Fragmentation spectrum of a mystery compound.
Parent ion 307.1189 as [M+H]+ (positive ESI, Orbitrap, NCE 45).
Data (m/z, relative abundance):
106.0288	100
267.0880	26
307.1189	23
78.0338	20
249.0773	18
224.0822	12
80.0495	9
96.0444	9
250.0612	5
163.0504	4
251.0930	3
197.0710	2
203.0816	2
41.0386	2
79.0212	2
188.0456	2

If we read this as [M+H]+, the neutral should be 307.1189 - 1.0073 = 306.1116 Da.
25 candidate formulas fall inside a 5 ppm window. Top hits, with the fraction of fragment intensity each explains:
C17H14N4O2 -0.2 ppm, 99%
C8H16FN8O2P -0.5 ppm, 99%
C9H16ClFN8O -1.1 ppm, 99%
Tied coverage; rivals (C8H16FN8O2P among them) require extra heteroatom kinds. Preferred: C17H14N4O2, -0.2 ppm, RDBE 13.
Fragment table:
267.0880 C14H11N4O2+, loss of C3H4
250.0612 C14H8N3O2+, loss of C3H7N
249.0773 C14H9N4O+, loss of C3H6O
106.0288 C6H4NO+, loss of C11H11N3O
80.0495 C5H6N+, loss of C12H9N3O2
78.0338 C5H4N+, loss of C12H11N3O2
Structural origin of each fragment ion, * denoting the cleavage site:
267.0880 *n1cnc2ccc(NC(=O)c3cccnc3)cc2c1=O
106.0288 *C(=O)c1cccnc1
80.0495 *c1cccnc1
78.0338 *c1cccnc1
Assigned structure O=C(Nc1ccc2ncn(C3CC3)c(=O)c2c1)c1cccnc1; molecular formula C17H14N4O2.
